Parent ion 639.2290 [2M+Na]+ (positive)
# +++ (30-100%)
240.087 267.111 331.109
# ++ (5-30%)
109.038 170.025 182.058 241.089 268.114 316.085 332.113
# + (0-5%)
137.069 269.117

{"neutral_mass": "308.1195", "formula": "C15H20N2O3S", "precursor_ion": "C30H40N4NaO6S2+", "fragments": "331.109 C15H20N2NaO3S+; 267.111 C14H16N2NaO2+; 182.058 C10H9NNaO+; 170.025 C5H9NNaO2S+; 109.038 C3H6N2NaO+", "smiles": "CN(Cc1cc2ccccc2o1)C(=O)NCCCS(C)=O", "name": "1-[(1-benzofuran-2-yl)methyl]-3-(3-methanesulfinylpropyl)-1-methylurea", "instrument": "Bruker timsTOF Pro 2", "collision_energy": "60 eV", "ccs": "238.5"}
